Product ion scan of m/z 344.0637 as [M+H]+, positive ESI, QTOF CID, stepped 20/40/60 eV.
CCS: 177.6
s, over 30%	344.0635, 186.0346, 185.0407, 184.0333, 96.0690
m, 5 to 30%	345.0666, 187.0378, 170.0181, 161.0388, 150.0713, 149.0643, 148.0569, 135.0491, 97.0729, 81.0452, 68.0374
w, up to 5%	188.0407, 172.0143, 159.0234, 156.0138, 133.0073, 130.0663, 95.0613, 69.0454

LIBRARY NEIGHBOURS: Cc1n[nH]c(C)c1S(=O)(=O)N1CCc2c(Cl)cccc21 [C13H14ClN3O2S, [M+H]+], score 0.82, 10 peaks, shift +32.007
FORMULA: C14H15ClFN3O2S
SMILES: C1CCN(S(=O)(=O)c2cnn(CC)c2)c2c(F)ccc(Cl)c21
NAME: 5-chloro-1-[(1-ethyl-1H-pyrazol-4-yl)sulfonyl]-8-fluoro-1,2,3,4-tetrahydroquinoline
